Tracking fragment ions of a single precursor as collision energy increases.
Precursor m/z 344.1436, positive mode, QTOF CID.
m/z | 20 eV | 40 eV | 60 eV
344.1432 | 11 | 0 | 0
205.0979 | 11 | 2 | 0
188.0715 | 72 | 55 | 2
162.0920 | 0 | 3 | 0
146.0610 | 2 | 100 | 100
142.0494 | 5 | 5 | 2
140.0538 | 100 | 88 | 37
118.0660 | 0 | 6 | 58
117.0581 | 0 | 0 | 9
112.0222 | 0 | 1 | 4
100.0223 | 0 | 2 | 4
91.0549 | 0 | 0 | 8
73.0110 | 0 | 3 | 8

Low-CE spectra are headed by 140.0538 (C7H10NS+); high-CE spectra are headed by 146.0610 (C9H8NO+).
Q: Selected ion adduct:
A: [M+H]+
Q: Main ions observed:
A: 205.0979 C11H13N2O2+; 188.0715 C11H10NO2+; 146.0610 C9H8NO+; 140.0538 C7H10NS+; 118.0660 C8H8N+
Q: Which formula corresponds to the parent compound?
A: C18H21N3O2S
Q: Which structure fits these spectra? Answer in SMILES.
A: CC(=O)N1CCc2cc(C(=O)NC(C)(C)c3nc(C)cs3)ccc21
